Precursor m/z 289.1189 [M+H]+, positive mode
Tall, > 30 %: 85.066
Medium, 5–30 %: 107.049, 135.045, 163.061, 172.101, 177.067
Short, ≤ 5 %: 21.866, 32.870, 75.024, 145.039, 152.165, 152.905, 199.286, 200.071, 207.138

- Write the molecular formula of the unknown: C15H16N2O4
- Which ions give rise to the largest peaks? 177.067 C9H9N2O2+, 172.101 C11H12N2+, 135.045 C8H7O2+, 107.049 C7H7O+, 85.066 C5H9O+
- Library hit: methyl 4-[5-(oxan-4-yl)-1,2,4-oxadiazol-3-yl]benzoate
- Please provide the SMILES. c1cc(-c2noc(C3CCOCC3)n2)ccc1C(=O)OC
- Which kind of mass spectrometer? Bruker timsTOF Pro 2
- Collision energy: 40 eV
- Collision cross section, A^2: 169.2
